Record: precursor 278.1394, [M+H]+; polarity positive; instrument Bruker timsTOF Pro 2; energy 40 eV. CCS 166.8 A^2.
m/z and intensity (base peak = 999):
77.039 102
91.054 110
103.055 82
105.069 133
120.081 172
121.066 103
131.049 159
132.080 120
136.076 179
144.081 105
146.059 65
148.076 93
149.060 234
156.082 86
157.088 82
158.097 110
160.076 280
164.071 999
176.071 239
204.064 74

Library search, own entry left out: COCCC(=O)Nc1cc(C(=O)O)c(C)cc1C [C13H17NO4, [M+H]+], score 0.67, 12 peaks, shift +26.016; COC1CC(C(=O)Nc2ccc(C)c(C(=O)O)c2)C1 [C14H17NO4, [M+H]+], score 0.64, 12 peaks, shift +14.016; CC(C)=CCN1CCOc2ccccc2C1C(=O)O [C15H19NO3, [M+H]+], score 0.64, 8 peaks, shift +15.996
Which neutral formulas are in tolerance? C15H19NO4 (+2.6 ppm), C16H20FNS (+7.5 ppm), C6H18F3N7S (+8.9 ppm); 16 CHNOPSFCl formulas within 10 ppm
Give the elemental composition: C15H19NO4
Peak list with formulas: 176.071 C10H10NO2+, 164.071 C9H10NO2+, 160.076 C10H10NO+
Annotated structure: N(C(=O)C(OC)C1CC1)c1cc(C(=O)O)c(C)cc1C
